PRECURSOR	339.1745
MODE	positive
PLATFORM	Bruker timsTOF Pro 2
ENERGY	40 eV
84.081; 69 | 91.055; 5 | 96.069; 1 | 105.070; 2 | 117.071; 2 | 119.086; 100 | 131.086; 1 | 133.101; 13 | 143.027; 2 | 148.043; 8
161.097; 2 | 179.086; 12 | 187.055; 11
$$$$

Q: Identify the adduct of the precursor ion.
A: [M+H]+
Q: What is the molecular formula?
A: C17H26N2O3S
Q: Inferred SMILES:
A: CNS(=O)(=O)C1CCCN(C(=O)CCc2ccc(C)cc2C)C1
